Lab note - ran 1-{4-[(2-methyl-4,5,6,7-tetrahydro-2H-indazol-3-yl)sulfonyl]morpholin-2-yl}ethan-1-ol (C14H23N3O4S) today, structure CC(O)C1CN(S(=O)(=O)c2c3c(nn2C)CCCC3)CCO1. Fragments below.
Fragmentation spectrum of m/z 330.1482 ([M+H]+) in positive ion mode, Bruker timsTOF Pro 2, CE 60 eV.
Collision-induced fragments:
Intense:
137.108, 135.092, 121.076, 108.069, 107.061, 95.060, 94.066, 93.045
